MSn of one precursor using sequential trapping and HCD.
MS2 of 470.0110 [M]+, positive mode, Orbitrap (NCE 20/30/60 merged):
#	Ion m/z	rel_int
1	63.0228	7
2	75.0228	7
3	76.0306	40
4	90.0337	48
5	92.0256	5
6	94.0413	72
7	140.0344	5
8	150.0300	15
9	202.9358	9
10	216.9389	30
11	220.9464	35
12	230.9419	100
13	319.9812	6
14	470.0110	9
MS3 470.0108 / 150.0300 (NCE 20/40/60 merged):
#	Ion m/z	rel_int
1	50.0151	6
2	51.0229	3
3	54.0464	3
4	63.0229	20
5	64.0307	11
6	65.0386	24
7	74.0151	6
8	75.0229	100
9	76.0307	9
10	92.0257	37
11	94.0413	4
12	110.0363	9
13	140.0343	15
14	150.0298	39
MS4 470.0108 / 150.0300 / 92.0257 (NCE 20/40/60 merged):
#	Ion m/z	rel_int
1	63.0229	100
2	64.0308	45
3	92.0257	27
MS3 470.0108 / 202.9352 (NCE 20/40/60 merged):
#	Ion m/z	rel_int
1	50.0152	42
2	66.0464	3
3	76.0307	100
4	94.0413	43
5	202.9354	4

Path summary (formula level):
C19H13IN5O2+, minus C13H9N5O2 gives C6H4I+
- State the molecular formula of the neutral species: C19H13IN5O2+
- Can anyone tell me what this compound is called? Iodonitrotetrazolium
- Best-matching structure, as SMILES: O=[N+]([O-])c1ccc(-[n+]2nc(-c3ccccc3)nn2-c2ccc(I)cc2)cc1
